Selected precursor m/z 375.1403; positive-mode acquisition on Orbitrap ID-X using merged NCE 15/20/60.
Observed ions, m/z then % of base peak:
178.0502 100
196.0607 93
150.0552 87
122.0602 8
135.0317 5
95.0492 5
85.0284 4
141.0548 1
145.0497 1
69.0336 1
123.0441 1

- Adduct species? [M+NH4]+
- Formulas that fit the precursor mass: C10H16N9O4P (+0.5 ppm), C11H24ClN5O2S2 (+1.3 ppm), C15H19NO9 (+1.4 ppm), C22H13F2N3 (-3.6 ppm), C17H19N5S2 (-4.8 ppm); 45 CHNOPSFCl formulas within 5 ppm
- Write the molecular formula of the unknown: C15H19NO9
- Sum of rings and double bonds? 7
- Groups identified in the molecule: lactam; alcohol; methoxy; glycoside; benzene ring
- Assigned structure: C1(O)C(OC2Oc3cc(OC)ccc3NC2=O)OC(CO)C(O)C1O
- Name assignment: (2S,3R,4S,5S,6R)-2-[[(2R)-3-hydroxy-7-methoxy-2H-1,4-benzoxazin-2-yl]oxy]-6-(hydroxymethyl)oxane-3,4,5-triol
- Has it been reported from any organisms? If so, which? Zea mays
